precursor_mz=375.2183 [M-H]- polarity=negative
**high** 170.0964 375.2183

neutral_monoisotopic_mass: 376.2263. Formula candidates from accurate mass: C23H28N4O (-2.0 ppm), C15H30ClFN8 (-2.7 ppm), C20H37FOS2 (-3.7 ppm), C20H29FN4O2 (-5.0 ppm); 18 CHNOPSFCl formulas within 5 ppm. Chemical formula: C23H28N4O. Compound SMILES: C1CN(c2ncccc2C(=O)N(C)C)CCC1c1c[nH]c2c(CC)cccc12. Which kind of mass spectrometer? Orbitrap ID-X. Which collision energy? NCE 20/45/60 merged.
